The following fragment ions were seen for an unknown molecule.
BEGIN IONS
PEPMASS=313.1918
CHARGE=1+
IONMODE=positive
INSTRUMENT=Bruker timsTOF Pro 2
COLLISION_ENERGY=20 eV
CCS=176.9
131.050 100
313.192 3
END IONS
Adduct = [M+H]+
Formula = C19H24N2O2
Name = N-[(1-benzofuran-2-yl)methyl]-1-cyclopropanecarbonyl-3-methylpiperidin-4-amine
Smiles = CC1CN(C(=O)C2CC2)CCC1NCc1cc2ccccc2o1
